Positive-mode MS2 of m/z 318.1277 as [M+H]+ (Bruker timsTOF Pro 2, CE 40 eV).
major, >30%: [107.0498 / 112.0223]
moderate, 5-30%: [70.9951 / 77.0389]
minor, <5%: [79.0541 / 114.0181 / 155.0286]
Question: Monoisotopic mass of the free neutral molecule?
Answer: 317.1198
Question: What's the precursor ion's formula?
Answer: C16H20N3O2S+
Question: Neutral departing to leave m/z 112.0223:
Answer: C11H14N2O2
Question: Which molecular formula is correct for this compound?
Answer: C16H19N3O2S
Question: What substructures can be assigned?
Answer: phenol, urea, benzene ring, thiazole
Question: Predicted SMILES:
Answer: Cc1nc(CNC(=O)N(Cc2cccc(O)c2)C2CC2)cs1
